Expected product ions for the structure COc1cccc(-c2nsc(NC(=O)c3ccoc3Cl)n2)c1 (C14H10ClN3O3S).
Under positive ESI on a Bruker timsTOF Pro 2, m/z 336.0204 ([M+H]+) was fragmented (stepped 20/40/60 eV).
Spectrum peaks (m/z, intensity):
Big peaks [30-100%]: 128.974 [C5H2ClO2+] / 336.021 [C14H11ClN3O3S+] | Mid-size peaks [5-30%]: 202.968 / 86.964 / 72.985 | Small peaks [0-5%]: 132.952 / 134.061 / 100.980 / 300.044 [C14H10N3O3S+]
